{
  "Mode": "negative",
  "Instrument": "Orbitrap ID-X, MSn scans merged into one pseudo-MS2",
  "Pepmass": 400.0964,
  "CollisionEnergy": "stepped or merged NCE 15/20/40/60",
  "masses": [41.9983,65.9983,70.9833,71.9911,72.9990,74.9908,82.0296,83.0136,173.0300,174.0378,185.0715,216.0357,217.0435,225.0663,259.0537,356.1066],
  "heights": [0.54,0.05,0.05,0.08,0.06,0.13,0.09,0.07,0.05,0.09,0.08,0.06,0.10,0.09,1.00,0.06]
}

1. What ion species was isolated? [M-H]-
2. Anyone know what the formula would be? C19H19N3O5S
3. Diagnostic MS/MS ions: 41.9983 = cyanate
4. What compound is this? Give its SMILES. Cc1onc(-c2ccccc2)c1C(=O)NC1C(=O)N2C1SC(C)(C)C2C(=O)O
5. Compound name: oxacillin
